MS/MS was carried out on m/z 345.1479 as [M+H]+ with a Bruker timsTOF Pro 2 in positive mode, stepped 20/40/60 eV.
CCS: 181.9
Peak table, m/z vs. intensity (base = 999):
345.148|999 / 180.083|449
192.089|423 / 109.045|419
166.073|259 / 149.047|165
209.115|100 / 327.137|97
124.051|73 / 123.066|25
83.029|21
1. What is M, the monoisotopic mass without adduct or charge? 344.1397
2. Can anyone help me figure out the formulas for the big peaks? 180.083 C10H11FNO+, 166.073 C6H8N5O+, 109.045 C7H6F+
3. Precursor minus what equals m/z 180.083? C6H7N5O
4. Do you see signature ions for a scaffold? 109.045 = fluorobenzyl
5. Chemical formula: C16H17FN6O2
6. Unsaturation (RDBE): 11
7. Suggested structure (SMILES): Cn1ncc2c(=O)[nH]c(NCCNC(=O)Cc3ccc(F)cc3)nc21
